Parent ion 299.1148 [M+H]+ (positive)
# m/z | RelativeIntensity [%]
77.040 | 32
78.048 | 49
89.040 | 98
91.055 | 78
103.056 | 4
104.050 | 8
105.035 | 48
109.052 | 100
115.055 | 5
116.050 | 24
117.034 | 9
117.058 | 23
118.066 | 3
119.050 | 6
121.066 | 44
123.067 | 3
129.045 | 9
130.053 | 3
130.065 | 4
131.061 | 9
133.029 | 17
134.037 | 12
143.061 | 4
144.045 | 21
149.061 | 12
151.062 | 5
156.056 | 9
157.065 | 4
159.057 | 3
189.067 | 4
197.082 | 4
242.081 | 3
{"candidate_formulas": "C13H19N2O4P (-2.4 ppm), C15H14N4O3 (+3.1 ppm), C7H15F5N4O3 (+3.7 ppm), C15H14F4N2 (-6.0 ppm), C12H18N4O3S (-8.2 ppm); 38 CHNOPSFCl formulas within 10 ppm", "formula": "C15H14N4O3", "fragments": "109.052 C4H5N4+; 105.035 C7H5O+; 91.055 C7H7+; 89.040 C7H5+; 78.048 C6H6+", "smiles": "COC(=O)c1ccc(C)c(Oc2cc(C)nc3ncnn23)c1", "instrument": "Bruker timsTOF Pro 2", "collision_energy": "60 eV", "ccs": "172.3"}
